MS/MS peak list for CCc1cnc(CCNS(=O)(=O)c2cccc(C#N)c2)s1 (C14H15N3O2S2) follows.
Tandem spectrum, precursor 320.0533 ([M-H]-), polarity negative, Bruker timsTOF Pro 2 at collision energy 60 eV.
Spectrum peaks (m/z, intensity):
strong (>30%): 102.0351 [C7H4N-] 124.0226 [C6H6NS-] 117.0461
medium (5-30%): 126.0374 [C6H8NS-] 110.0073 [C5H4NS-] 77.9663 [NO2S-] 79.9827 [H2NO2S-]
weak (<5%): 92.0548
CCS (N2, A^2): 173.6
